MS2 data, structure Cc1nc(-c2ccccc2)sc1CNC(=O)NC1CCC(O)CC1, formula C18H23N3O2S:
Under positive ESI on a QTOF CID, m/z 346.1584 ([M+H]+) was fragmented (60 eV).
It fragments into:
-----
189.061; 100.0 C11H11NS+
231.060; 64.3 C12H11N2OS+
188.054; 49.6 C11H10NS+
176.054; 13.4 C10H10NS+
104.051; 10.9
121.011; 7.6
85.011; 5.2
156.081; 3.4
-----
Ion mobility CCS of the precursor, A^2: 192.8
